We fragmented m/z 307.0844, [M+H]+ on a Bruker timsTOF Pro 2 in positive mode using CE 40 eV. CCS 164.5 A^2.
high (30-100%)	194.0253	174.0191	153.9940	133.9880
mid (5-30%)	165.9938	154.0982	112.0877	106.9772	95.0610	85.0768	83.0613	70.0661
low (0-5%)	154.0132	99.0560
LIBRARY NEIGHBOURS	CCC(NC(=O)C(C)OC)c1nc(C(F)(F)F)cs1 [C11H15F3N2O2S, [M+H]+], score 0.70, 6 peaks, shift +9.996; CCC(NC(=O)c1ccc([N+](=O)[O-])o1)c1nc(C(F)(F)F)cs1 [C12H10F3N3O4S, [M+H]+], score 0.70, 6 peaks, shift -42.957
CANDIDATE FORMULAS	C10H12F2N4O5 (-1.5 ppm), C12H19Cl2F3O (+2.0 ppm), C11H13F3N4OS (+3.0 ppm), C16H18O2S2 (+7.5 ppm), C8H20ClN2O6P (+7.8 ppm); 65 CHNOPSFCl formulas within 10 ppm
FORMULA	C11H13F3N4OS
NAME	[(5-methyl-1,2,4-oxadiazol-3-yl)methyl]({1-[4-(trifluoromethyl)-1,3-thiazol-2-yl]propyl})amine
SMILES	CCC(NCc1noc(C)n1)c1nc(C(F)(F)F)cs1
